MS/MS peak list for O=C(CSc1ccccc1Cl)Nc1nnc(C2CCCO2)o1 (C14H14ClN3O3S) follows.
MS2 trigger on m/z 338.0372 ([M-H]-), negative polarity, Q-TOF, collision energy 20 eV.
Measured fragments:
142.973   69; 154.062   697; 182.968   55; 224.989   885; 264.054   59; 338.037   999
Ion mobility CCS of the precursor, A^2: 180.7
